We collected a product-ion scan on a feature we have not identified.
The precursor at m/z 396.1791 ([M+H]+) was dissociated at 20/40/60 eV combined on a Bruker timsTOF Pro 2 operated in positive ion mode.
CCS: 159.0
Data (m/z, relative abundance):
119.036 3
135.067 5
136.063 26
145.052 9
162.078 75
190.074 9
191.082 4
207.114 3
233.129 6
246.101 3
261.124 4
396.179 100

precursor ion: C19H22N7O3+
diagnostic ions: 136.063 = protonated adenine
formula: C19H21N7O3
rdbe: 13
smiles: COc1cc(NC(=O)C(C)n2cnc3c(N)ncnc32)ccc1N1CCCC1=O
